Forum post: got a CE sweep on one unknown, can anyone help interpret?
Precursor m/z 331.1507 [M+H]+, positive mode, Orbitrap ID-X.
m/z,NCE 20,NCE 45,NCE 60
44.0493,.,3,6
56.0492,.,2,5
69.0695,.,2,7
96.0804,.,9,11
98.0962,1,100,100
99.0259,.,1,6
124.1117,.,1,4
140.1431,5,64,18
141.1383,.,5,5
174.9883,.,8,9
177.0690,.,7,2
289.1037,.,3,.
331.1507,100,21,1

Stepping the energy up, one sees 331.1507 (C15H27N2O2S2+) lose its lead to 98.0962 (C6H12N+).
{"formula": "C15H26N2O2S2", "smiles": "CCc1ccc(S(=O)(=O)NCC2CCN(C(C)C)CC2)s1"}
